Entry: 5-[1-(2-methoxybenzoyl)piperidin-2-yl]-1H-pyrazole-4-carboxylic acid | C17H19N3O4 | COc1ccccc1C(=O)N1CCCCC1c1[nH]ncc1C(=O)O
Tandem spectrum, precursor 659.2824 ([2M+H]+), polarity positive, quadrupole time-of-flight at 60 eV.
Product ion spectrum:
{"data": [[135.043,100,"C8H7O2+"],[149.071,9,"C8H9N2O+"],[262.134,7]]}
